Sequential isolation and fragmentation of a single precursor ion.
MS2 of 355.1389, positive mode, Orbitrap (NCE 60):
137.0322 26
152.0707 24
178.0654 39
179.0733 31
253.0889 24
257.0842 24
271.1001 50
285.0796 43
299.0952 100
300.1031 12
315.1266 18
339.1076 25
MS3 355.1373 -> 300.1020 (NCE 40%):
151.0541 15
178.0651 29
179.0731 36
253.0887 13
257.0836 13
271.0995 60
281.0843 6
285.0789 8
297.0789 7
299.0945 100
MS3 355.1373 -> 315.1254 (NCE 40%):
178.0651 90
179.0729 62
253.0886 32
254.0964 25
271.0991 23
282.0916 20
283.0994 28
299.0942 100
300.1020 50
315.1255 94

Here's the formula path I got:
C16H18F3N4O2+ -(CH5F2)-> C15H13FN4O2+
C16H18F3N4O2+ -(F2H2)-> C16H16FN4O2+
Question: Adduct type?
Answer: [M+H]+
Question: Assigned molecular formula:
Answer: C16H17F3N4O2
Question: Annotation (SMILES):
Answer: COc1ccc(Nc2ncc(C(F)(F)F)c(NC3CC3)n2)cc1OC
